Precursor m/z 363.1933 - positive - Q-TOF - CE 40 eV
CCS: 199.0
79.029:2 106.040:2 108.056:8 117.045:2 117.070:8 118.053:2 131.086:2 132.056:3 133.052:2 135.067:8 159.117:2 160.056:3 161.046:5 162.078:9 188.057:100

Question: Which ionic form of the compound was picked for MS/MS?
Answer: [M+H]+
Question: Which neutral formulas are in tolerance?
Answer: C17H31O6P (+0.5 ppm), C20H22N6O (+1.4 ppm), C10H28FN6O5P (+4.8 ppm), C22H28F2S (-5.4 ppm), C18H32Cl2N2O (-8.7 ppm); 58 CHNOPSFCl formulas within 10 ppm
Question: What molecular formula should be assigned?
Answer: C20H22N6O
Question: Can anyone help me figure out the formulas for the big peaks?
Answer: 188.057 C8H6N5O+; 162.078 C7H8N5+; 117.070 C9H9+
Question: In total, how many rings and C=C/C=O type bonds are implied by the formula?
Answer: 13
Question: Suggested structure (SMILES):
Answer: O=C(NCC1CCc2ccccc2CC1)Nc1cnn(-c2ncccn2)c1
